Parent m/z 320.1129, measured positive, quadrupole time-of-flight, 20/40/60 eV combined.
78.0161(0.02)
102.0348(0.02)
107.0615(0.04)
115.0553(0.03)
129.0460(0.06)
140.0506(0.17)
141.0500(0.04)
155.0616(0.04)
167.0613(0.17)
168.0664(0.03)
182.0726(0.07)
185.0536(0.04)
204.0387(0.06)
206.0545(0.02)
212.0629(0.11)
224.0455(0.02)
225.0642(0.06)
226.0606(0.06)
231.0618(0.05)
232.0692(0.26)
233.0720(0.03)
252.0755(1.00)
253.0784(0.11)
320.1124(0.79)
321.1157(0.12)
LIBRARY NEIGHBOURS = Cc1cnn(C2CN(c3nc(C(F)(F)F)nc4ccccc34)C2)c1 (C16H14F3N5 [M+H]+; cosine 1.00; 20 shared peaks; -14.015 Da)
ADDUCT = [M+H]+
CANDIDATE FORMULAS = C9H23ClFN5S2 (-3.5 ppm), C15H12F3N5 (+3.6 ppm), C14H22FNO2S2 (-6.2 ppm); 53 CHNOPSFCl formulas within 10 ppm
FORMULA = C15H12F3N5
PRECURSOR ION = C15H13F3N5+
FRAGMENTS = 252.0755 C12H9F3N3+; 232.0692 C12H8F2N3+; 167.0613 C11H7N2+
GROUPS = benzene ring, pyrazole, pyrimidine, trifluoromethyl
SMILES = FC(F)(F)c1nc(N2CC(n3cccn3)C2)c2ccccc2n1
